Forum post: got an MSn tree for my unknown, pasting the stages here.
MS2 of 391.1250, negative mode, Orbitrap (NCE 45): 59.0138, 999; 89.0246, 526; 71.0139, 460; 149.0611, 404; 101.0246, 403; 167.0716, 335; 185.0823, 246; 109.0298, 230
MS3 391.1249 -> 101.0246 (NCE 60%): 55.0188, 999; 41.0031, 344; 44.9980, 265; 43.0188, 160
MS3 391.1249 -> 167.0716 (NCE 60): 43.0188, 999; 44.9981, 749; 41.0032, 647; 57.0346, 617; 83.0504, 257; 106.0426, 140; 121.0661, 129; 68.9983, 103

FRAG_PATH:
C16H23O11- -(C12H18O8)-> C4H5O3-
C16H23O11- -(C7H12O8)-> C9H11O3-
Q: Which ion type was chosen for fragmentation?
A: [M-H]-
Q: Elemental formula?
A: C16H24O11
Q: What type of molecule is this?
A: Lipids and lipid-like molecules > Prenol lipids
Q: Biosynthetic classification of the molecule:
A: Terpenoids > Monoterpenoids > Iridoids monoterpenoids
Q: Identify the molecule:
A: Shanzhiside
Q: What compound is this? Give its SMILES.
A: CC1(O)CC(O)C2C(C(=O)O)=COC(OC3OC(CO)C(O)C(O)C3O)C21
